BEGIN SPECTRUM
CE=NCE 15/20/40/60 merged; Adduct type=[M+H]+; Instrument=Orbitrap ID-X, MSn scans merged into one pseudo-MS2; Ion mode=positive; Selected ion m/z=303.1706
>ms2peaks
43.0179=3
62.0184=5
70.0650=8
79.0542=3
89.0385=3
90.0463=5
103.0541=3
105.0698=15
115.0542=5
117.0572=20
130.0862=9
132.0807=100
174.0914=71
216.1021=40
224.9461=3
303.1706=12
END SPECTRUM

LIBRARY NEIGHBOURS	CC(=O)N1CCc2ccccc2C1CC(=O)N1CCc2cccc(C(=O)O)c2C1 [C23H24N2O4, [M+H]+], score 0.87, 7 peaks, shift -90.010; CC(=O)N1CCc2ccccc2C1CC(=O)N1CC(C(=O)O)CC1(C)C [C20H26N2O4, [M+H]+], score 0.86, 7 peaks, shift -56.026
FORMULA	C17H22N2O3
SMILES	CC(=O)N1CCc2ccccc2C1CC(=O)N1CC(C)(O)C1
